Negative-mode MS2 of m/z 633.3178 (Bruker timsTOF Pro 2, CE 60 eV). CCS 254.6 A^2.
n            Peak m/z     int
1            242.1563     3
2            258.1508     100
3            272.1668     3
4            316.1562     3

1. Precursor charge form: [2M-H]-
2. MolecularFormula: C18H23NO4
3. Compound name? 2-[4-(2-{bicyclo[2.2.1]heptan-2-yl}acetamido)-3-methylphenoxy]acetic acid
4. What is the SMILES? Cc1cc(OCC(=O)O)ccc1NC(=O)CC1CC2CCC1C2
